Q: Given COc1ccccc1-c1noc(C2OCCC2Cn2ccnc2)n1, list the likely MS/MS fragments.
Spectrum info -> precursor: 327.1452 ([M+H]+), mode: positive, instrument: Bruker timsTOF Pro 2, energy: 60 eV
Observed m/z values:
120.0450(100) <C7H6NO+>; 77.0386(72) <C6H5+>; 93.0333(44) <C6H5O+>; 92.0257(26); 134.0478(23) <C7H6N2O+>; 92.0496(21) <C6H6N+>; 146.0481(20) <C8H6N2O+>; 160.0275(16) <C8H4N2O2+>; 81.0449(15) <C4H5N2+>; 104.0494(14) <C7H6N+>; 133.0521(14); 132.0454(13) <C8H6NO+>; 94.0652(13) <C6H8N+>; 79.0538(12) <C6H7+>; 119.0367(12); 161.0716(11) <C9H9N2O+>
